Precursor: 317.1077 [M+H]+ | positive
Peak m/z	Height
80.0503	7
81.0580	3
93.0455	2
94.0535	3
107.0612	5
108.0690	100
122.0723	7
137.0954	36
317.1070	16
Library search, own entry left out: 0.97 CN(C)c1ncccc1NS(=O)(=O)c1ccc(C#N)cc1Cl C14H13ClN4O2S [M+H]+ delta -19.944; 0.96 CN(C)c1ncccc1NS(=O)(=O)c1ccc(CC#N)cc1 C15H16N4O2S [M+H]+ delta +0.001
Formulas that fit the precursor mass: C10H11F3N8O (-1.2 ppm), C13H10F2N8 (+2.5 ppm), C15H16N4O2S (+3.2 ppm), C10H16F4N4OS (+7.4 ppm); 60 CHNOPSFCl formulas within 10 ppm
Formula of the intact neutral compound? C15H16N4O2S
Structure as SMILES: Cc1ccc(C#N)cc1S(=O)(=O)Nc1cccnc1N(C)C
Known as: 5-cyano-N-[2-(dimethylamino)pyridin-3-yl]-2-methylbenzene-1-sulfonamide
Instrument: Bruker timsTOF Pro 2
Energy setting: 20/40/60 eV combined
Collision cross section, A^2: 170.9
